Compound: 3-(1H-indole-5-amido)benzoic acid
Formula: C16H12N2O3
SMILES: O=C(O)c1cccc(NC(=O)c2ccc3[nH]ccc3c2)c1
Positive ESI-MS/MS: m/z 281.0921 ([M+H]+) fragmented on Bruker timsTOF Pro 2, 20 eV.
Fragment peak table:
# strong (above 30% of base peak)
118.066, 144.045, 281.092
# medium (5-30%)
164.035, 263.082
Ion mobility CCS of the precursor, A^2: 168.2
